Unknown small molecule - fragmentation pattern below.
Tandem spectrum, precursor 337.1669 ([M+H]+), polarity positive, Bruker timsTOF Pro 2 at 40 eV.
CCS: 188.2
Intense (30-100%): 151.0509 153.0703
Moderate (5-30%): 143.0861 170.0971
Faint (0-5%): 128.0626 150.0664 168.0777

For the [M+H]+ case the neutral comes to 337.1669 - 1.0073 = 336.1596 Da.
My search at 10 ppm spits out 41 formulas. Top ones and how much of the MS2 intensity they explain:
C16H21FN4O3 -0.4 ppm, 100%
C19H20N4O2 +3.0 ppm, 100%
C9H18F2N10O2 +4.2 ppm, 100%
Equal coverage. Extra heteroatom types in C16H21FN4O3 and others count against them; C19H20N4O2 stands (+3.0 ppm, RDBE 12).
Assign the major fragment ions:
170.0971 C12H12N+, loss of C7H9N3O2
153.0703 C12H9+, loss of C7H12N4O2
151.0509 C7H7N2O2+, loss of C12H14N2
143.0861 C11H11+, loss of C8H10N4O2
These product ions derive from NCC(NC(=O)c1cc2n(n1)CCCO2)c1ccc2ccccc2c1, molecular formula C19H20N4O2.
This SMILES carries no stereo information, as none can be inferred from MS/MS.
